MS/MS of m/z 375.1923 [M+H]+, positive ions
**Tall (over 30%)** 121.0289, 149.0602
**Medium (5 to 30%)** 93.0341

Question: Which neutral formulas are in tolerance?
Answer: C12H28ClFN6O4 (+1.5 ppm), C20H26N2O5 (+2.3 ppm), C15H27ClF4N4 (-2.7 ppm), C17H30ClF3O3 (+3.9 ppm); 73 CHNOPSFCl formulas within 10 ppm
Question: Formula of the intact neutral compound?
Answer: C20H26N2O5
Question: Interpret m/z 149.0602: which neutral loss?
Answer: C11H18N2O3
Question: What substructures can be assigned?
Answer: carboxylic acid, amide, benzene ring, piperidine
Question: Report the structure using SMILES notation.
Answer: C1CC(NC(=O)C2(C(=O)O)CCC2)CCN1C(=O)c1ccc(OCC)cc1
Question: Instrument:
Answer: Bruker timsTOF Pro 2
Question: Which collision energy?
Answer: 40 eV
Question: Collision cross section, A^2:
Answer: 197.7
